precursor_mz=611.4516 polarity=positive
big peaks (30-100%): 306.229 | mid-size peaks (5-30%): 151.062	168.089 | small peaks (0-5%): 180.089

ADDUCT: [2M+H]+
NEUTRAL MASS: 305.2216
FORMULA: C16H27N5O
GROUPS: amide; pyrrolidine
SMILES: CCCC1(CCC)CCCN1C(=O)c1nc2n(n1)CCCN2
INSTRUMENT: Bruker timsTOF Pro 2
COLLISION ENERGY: stepped 20/40/60 eV
CCS: 256.2
